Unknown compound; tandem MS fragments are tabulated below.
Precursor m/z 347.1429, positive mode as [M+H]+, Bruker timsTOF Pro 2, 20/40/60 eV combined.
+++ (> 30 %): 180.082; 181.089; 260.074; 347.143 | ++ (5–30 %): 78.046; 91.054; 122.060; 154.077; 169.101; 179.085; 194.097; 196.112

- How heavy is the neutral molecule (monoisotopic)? 346.1351
- Calculated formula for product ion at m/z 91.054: C7H7+
- What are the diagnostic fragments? 91.054 = benzyl/tropylium
- Which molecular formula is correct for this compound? C18H22N2O3S
- Elucidated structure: Cc1cccc(S(=O)(=O)Nc2cccc(CN3CCOCC3)c2)c1
